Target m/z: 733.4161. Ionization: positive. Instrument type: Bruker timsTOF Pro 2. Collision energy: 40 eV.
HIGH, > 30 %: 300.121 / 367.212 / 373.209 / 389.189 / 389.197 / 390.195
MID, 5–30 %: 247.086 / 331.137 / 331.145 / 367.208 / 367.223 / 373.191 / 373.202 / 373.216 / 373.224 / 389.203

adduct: [2M+H]+
formula: C21H26N4O2
name: N-{3-[1-(1-methyl-2,3-dihydro-1H-indene-1-carbonyl)piperidin-3-yl]-1H-pyrazol-4-yl}acetamide
smiles: CC(=O)Nc1c[nH]nc1C1CCCN(C(=O)C2(C)CCc3ccccc32)C1
